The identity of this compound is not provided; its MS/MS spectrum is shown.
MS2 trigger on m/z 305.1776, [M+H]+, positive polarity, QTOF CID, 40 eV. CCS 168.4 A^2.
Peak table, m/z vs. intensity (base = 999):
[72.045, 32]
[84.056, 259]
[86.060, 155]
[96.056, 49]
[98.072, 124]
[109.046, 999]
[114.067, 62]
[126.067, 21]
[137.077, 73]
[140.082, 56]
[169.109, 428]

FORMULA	C16H21FN4O
SMILES	CCC(c1ccc(F)cc1)N1CCOC(c2nncn2C)C1
